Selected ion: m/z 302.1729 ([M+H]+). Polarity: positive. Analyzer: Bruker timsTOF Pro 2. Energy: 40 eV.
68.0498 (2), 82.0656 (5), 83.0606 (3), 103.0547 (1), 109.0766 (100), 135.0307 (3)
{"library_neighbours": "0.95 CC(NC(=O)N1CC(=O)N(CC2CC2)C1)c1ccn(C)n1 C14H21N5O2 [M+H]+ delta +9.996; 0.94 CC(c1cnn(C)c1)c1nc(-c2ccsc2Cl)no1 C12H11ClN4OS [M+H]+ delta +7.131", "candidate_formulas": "C14H19N7O (+1.7 ppm), C14H27N3S2 (+3.3 ppm), C11H25F2N3O2S (+6.9 ppm), C9H25FN5O3P (-7.6 ppm), C11H23N7OS (-9.5 ppm); 20 CHNOPSFCl formulas within 10 ppm", "formula": "C14H19N7O", "fragments": "135.0307 C5H3N4O+; 109.0766 C6H9N2+", "groups": "nitrile; urea; pyrazole", "smiles": "CC(NC(=O)Nc1nn(C(C)C)cc1C#N)c1cnn(C)c1", "name": "3-[4-cyano-1-(propan-2-yl)-1H-pyrazol-3-yl]-1-[1-(1-methyl-1H-pyrazol-4-yl)ethyl]urea"}
